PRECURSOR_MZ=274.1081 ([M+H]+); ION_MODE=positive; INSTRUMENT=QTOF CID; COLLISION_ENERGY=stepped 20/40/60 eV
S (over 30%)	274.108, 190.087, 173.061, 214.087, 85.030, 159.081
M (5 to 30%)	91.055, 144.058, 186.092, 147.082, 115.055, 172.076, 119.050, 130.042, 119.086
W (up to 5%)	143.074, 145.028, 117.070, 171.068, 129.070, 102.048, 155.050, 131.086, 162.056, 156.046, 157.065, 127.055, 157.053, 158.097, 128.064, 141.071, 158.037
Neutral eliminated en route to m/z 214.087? C2H4O2. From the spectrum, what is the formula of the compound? C15H15NO4. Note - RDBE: 9. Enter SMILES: N(C(=O)c1coc2ccc(CC)cc12)C1COC(=O)C1.
